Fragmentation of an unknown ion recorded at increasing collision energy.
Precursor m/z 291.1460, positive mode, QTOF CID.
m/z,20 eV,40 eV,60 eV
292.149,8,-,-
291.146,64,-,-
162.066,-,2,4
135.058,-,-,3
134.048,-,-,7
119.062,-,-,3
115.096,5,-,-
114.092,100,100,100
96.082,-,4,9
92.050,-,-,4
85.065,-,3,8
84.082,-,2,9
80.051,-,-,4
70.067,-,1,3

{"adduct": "[M+H]+", "fragments": "114.092 C6H12NO+", "formula": "C14H18N4O3", "smiles": "N(C(=O)CN1CCCC1CO)c1ccc2[nH]c(=O)[nH]c2c1", "name": "2-[(2R)-2-(hydroxymethyl)pyrrolidin-1-yl]-N-(2-oxo-2,3-dihydro-1H-1,3-benzodiazol-5-yl)acetamide"}
